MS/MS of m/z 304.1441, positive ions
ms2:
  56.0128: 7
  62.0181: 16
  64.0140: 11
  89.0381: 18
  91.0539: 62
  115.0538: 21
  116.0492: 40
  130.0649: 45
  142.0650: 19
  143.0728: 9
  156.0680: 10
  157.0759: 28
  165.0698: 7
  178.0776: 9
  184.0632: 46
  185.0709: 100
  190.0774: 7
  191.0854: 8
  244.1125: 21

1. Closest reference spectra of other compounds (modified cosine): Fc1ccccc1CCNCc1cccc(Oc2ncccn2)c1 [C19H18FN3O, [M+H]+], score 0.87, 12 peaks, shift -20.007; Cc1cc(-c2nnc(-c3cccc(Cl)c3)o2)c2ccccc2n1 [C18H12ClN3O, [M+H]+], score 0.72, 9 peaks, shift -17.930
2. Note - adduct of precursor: [M+H-H2O]+
3. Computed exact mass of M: 321.1477
4. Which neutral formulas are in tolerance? C9H17F2N9O2 (+0.2 ppm), C19H19N3O2 (-1.1 ppm), C14H19F4N3O (+3.0 ppm); 17 CHNOPSFCl formulas within 5 ppm
5. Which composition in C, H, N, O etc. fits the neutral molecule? C19H19N3O2
6. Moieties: alcohol, secondary amine, benzene ring, pyrimidine
7. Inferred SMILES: OC(CNCc1cccc(Oc2ncccn2)c1)c1ccccc1
8. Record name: 1-phenyl-2-{[3-(2-pyrimidinyloxy)benzyl]amino}ethanol
9. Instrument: Orbitrap ID-X
10. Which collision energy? NCE 60%
